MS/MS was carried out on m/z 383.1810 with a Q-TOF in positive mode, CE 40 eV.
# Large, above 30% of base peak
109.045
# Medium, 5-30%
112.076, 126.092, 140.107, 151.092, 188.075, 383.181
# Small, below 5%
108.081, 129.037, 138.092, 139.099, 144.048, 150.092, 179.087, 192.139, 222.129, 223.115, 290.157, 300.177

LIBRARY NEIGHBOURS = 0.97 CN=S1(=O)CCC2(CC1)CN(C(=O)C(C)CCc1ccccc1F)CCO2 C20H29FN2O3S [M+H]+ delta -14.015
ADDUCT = [M+H]+
NEUTRAL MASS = 382.1726
CANDIDATE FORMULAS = C20H31O3PS (+1.5 ppm), C19H24F6O (+1.5 ppm), C19H27FN2O3S (+2.8 ppm), C22H26N2O2S (+5.8 ppm), C24H27FOS (-7.7 ppm); 86 CHNOPSFCl formulas within 10 ppm
FORMULA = C19H27FN2O3S
FRAGMENTS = 151.092 C10H12F+; 140.107 C8H14NO+; 126.092 C7H12NO+; 112.076 C6H10NO+; 109.045 C7H6F+
SMILES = CC(CCc1cccc(F)c1)C(=O)N1CCOC2(CCS(=N)(=O)CC2)C1
NAME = 4-[4-(3-fluorophenyl)-2-methylbutanoyl]-9-imino-1-oxa-9lambda6-thia-4-azaspiro[5.5]undecan-9-one
